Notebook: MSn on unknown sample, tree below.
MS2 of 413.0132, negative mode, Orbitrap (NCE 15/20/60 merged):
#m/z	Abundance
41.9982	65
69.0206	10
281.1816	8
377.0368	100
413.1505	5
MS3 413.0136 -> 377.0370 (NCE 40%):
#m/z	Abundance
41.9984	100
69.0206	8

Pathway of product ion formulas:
C14H15BrClN6O2- -(ClH)-> C14H14BrN6O2-
{"adduct": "[M+Cl]-", "formula": "C14H15BrN6O2", "smiles": "CC(C)C(Oc1ccc(Br)cc1)c1noc(Cn2cnnn2)n1"}
